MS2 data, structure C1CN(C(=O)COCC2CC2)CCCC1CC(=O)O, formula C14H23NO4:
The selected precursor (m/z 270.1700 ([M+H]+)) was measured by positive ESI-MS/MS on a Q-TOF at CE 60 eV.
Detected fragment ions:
strong (>30%): 96.082
medium (5-30%): 79.055 80.050 81.058 81.071 98.098 112.113 140.108
weak (<5%): 77.040 94.067 95.086 110.097
